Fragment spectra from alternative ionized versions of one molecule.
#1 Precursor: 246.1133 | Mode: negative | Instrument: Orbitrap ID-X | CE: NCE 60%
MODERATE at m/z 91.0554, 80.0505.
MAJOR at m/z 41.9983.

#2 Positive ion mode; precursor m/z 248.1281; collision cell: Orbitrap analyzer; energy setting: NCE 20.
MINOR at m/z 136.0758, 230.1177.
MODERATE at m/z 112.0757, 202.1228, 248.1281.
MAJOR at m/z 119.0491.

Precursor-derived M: 247.1206 from 246.1133 as [M-H]-, 247.1208 from 248.1281 as [M+H]+.
What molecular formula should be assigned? C14H17NO3. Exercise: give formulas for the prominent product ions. from the [M-H]- precursor, 91.0554 C7H7-; 80.0505 C5H6N-; 41.9983 CNO-. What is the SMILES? Cc1cccc(C(=O)NC2CCC(C(=O)O)C2)c1. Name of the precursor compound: 3-(3-methylbenzamido)cyclopentane-1-carboxylic acid.
